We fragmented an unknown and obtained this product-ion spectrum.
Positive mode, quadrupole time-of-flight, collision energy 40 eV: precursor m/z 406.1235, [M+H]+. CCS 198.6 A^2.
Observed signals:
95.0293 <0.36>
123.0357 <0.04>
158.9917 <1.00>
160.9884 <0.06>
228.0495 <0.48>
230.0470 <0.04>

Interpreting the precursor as [M+H]+ gives M = 406.1235 - 1.0073, i.e. 405.1162 Da.
Taking C19H20FN3O4S from the 165 candidates at 10 ppm (+0.9 ppm error, RDBE 11).
Peak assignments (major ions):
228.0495 C10H11FNO2S+, loss of C9H10N2O2
158.9917 C6H4FO2S+, loss of C13H17N3O2
95.0293 C6H4F+, loss of C13H17N3O4S
Fragment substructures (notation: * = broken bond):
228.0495 *C1CCCN1S(=O)(=O)c1ccc(F)cc1
158.9917 *S(=O)(=O)c1ccc(F)cc1
95.0293 *c1ccc(F)cc1
In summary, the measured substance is CC(=O)Nc1ccc(NC(=O)C2CCCN2S(=O)(=O)c2ccc(F)cc2)cc1, of composition C19H20FN3O4S.
